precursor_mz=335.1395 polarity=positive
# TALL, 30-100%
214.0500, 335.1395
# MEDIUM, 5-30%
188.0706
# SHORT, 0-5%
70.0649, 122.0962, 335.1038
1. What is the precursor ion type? [M+H]+
2. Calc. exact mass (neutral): 334.1317
3. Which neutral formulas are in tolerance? C20H18N2O3 (+1.4 ppm), C10H16F2N8O3 (+2.6 ppm), C11H25Cl2FN4O2 (-4.9 ppm); 32 CHNOPSFCl formulas within 5 ppm
4. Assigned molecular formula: C20H18N2O3
5. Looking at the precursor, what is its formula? C20H19N2O3+
6. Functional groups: amide; benzene ring; furan
7. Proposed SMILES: Cc1cc(C)cc(NC(=O)c2ccc(NC(=O)c3ccco3)cc2)c1
8. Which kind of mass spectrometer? Orbitrap ID-X
9. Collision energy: NCE 20%
